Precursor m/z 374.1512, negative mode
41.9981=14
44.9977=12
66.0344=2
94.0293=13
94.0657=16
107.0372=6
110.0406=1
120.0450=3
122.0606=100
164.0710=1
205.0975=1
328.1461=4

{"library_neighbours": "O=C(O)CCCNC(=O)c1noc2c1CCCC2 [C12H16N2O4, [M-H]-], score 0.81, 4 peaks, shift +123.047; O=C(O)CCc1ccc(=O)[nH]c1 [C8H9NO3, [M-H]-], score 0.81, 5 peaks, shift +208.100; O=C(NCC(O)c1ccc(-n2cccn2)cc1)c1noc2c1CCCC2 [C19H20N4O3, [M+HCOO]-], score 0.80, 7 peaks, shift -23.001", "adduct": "[M+HCOO]-", "neutral_mass": "329.1540", "formula": "C18H20FN3O2", "fragments": "122.0606 C7H8NO-; 107.0372 C6H5NO-; 94.0657 C6H8N-; 94.0293 C5H4NO-; 41.9981 CNO-", "smiles": "CCc1cc(C(=O)NC2CCN(c3ccccc3F)C2)cc(=O)[nH]1", "name": "6-ethyl-N-[1-(2-fluorophenyl)pyrrolidin-3-yl]-2-oxo-1,2-dihydropyridine-4-carboxamide", "instrument": "Orbitrap ID-X", "collision_energy": "NCE 60"}
